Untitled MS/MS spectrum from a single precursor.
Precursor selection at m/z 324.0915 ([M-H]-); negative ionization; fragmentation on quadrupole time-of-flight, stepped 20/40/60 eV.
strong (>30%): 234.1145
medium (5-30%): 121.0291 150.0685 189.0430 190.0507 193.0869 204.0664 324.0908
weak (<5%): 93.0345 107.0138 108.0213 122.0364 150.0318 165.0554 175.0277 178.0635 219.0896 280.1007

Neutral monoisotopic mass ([M-H]-): 324.0915 + 1.0073 = 325.0988 Da
Tolerance 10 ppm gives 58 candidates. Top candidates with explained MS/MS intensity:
C14H17FN3O3P -1.2 ppm, 100%
C15H19NO5S +1.2 ppm, 100%
C13H21F2NO2S2 +1.8 ppm, 100%
C9H20N5O4PS +4.4 ppm, 100%
Rather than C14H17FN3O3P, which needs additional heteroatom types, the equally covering C15H19NO5S is selected (+1.2 ppm, RDBE 7).
Formulas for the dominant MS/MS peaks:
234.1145 C13H16NO3-, loss of C2H2O2S
204.0664 C11H10NO3-, loss of C4H8O2S
190.0507 C10H8NO3-, loss of C5H10O2S
150.0685 C9H10O2-, loss of C6H8NO3S
121.0291 C7H5O2-, loss of C8H13NO3S
Possible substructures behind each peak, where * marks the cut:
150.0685 *c1ccc(OC)c(OCC)c1
121.0291 *Oc1cc(*)ccc1OC
Match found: C15H19NO5S / CCOc1cc(C(=O)NC2(C(=O)O)CCSC2)ccc1OC
Can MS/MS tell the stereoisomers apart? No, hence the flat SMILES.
